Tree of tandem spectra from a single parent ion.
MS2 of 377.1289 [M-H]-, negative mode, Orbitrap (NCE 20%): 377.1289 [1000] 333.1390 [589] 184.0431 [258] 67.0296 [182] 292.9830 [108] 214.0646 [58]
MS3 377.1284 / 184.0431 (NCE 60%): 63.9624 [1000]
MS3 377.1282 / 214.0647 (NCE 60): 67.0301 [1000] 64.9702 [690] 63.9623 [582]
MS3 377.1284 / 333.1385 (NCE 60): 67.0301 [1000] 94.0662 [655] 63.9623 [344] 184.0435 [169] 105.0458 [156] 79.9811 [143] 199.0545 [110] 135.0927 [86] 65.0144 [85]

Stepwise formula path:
C17H21N4O4S-, minus C9H11N3O2 gives C8H10NO2S-
C17H21N4O4S-, minus C9H9NO2 gives C8H12N3O2S-
C17H21N4O4S-, minus CO2 gives C16H21N4O2S-
Provide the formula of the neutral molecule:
C17H22N4O4S
Best-matching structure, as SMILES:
c1ccc(N(C)C)cc1S(=O)(=O)N1CCCC(n2cc(C(=O)O)cn2)C1
